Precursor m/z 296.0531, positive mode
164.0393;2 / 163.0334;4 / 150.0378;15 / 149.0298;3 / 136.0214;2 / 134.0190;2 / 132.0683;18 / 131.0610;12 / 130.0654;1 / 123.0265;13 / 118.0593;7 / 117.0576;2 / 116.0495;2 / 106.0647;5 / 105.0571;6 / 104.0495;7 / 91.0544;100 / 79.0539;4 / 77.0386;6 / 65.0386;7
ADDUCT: [M+H]+
CANDIDATE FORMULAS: C14H8F3NO3 (+0.7 ppm), C12H13N3O2S2 (+3.1 ppm), C7H5F4N7O2 (+5.9 ppm), C12H5F4N5 (-7.7 ppm); 57 CHNOPSFCl formulas within 10 ppm
FORMULA: C12H13N3O2S2
FRAGMENTS: 104.0495 C7H6N+; 91.0544 C7H7+; 77.0386 C6H5+
DIAGNOSTIC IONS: 77.0386 = phenyl
NAME: methyl 2-({5-[(3-methylphenyl)amino]-1,3,4-thiadiazol-2-yl}sulfanyl)acetate
SMILES: COC(=O)CSc1nnc(Nc2cccc(C)c2)s1
INSTRUMENT: Bruker timsTOF Pro 2
COLLISION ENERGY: 60 eV
CCS: 165.4
